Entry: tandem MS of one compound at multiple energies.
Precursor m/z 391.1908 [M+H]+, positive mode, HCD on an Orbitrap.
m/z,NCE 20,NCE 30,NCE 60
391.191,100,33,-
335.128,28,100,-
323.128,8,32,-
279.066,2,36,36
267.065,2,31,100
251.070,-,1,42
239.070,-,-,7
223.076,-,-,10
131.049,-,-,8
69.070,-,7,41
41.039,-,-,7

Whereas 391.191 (C25H27O4+) is the most intense fragment under gentle conditions, 267.065 (C16H11O4+) prevails under harsh ones.
Question: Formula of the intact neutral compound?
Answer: C25H26O4
Question: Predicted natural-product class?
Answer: Shikimates and Phenylpropanoids / Isoflavonoids / Isoflavones
Question: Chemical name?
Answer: Erysubin f
Question: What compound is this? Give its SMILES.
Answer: CC(C)=CCc1cc(-c2coc3c(CC=C(C)C)c(O)ccc3c2=O)ccc1O
